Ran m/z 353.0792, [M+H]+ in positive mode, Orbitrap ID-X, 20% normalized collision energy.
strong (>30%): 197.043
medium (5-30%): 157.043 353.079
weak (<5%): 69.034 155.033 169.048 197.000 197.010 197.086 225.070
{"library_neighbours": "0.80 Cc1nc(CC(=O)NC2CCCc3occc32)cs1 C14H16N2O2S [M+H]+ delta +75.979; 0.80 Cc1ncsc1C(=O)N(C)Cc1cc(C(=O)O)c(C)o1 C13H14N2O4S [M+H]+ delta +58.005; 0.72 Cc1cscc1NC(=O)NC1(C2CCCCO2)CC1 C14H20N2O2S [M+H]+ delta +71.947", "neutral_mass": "352.0715", "formula": "C16H17FN2O2S2", "precursor_ion": "C16H18FN2O2S2+", "fragments": "225.070 C10H13N2O2S+; 197.043 C10H10FOS+; 157.043 C6H9N2OS+", "groups": "amide; ketone; thioether; benzene ring; thiazole; aryl fluoride", "smiles": "CC(=O)c1sc(NC(=O)CCCSc2ccc(F)cc2)nc1C"}
